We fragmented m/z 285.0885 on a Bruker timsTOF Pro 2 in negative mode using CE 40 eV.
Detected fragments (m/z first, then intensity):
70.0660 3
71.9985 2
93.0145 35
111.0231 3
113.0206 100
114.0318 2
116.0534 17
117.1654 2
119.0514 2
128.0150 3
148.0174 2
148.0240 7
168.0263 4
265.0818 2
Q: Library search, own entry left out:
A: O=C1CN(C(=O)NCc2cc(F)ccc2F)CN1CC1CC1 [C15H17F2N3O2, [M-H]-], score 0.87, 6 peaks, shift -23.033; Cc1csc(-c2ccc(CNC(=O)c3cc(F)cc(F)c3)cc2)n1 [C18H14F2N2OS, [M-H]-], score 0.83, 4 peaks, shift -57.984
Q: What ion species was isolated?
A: [M-H]-
Q: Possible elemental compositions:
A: C7H16ClFN6O3 (+0.5 ppm), C13H16F2N2OS (+2.2 ppm), C11H18F3O3P (+4.2 ppm); 40 CHNOPSFCl formulas within 10 ppm
Q: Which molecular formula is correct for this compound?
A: C13H16F2N2OS
Q: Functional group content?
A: urea, thioether, benzene ring, aryl fluoride
Q: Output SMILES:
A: c1cc(F)c(CNC(=O)NC2CCSCC2)cc1F
